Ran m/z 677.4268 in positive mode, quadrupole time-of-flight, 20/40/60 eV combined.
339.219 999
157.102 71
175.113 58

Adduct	[2M+H]+
Neutral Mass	338.2107
Formula	C20H26N4O
Groups	amide, benzene ring
Smiles	CCC(C)(C)c1ccccc1C(=O)N1CCn2c(nnc2C2CC2)C1
